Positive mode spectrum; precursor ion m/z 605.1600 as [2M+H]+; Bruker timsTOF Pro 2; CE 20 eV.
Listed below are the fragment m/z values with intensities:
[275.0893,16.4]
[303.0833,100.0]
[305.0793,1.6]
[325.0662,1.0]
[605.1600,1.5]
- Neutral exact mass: 302.0759
- Empirical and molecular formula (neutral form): C12H18N2O3S2
